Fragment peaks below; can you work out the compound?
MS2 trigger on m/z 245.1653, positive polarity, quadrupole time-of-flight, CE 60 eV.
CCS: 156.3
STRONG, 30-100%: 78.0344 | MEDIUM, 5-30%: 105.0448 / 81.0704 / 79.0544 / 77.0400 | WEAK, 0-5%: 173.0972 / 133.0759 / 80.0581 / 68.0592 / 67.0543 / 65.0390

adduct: [M+H-H2O]+
fragments: 105.0448 C6H5N2+; 81.0704 C6H9+; 79.0544 C6H7+; 78.0344 C5H4N+; 67.0543 C5H7+
formula: C15H22N2O2
smiles: CC(CO)(NC(=O)c1ccccn1)C1CCCCC1
